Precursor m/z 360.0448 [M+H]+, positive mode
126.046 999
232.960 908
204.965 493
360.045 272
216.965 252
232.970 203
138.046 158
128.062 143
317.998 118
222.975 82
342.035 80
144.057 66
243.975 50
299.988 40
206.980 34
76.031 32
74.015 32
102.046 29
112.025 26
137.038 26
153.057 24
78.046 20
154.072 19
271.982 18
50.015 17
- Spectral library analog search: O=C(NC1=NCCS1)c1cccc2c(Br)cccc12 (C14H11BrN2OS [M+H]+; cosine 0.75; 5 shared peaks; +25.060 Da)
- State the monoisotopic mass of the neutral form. 359.0382
- What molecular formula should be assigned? C15H14BrN5O
- Which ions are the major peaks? 232.960 C11H6BrO+, 216.965 C11H6Br+, 204.965 C10H6Br+, 138.046 C11H6+, 126.046 C10H6+
- Molecular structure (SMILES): n1(CCC)nnc(NC(=O)c2cccc3c(Br)cccc23)n1
- Structure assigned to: 5-bromo-N-(2-propyl-2H-tetraazol-5-yl)-1-naphthamide
- Instrument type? Orbitrap ID-X, MSn scans merged into one pseudo-MS2
- Which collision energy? NCE 20/30/40/60 merged
